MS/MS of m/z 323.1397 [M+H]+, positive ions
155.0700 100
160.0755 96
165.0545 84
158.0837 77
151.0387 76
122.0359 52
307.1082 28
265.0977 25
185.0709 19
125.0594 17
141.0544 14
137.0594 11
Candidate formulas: C19H18N2O3 (+2.1 ppm), C17H20F2N2S (+2.8 ppm), C9H16F2N8O3 (+3.4 ppm), C16H22ClF3O (+4.0 ppm), C7H18F4N8S (+4.0 ppm); 25 CHNOPSFCl formulas within 5 ppm
Which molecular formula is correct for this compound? C19H18N2O3
Annotate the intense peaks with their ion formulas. 165.0545 C9H9O3+, 158.0837 C10H10N2+, 151.0387 C8H7O3+
What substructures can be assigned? amide, methoxy, benzene ring, pyridine
Structure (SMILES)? COc1cc(OC)cc(C(=O)Nc2cccc3nc(C)ccc23)c1
Instrument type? Orbitrap ID-X
Energy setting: 60% (normalized)
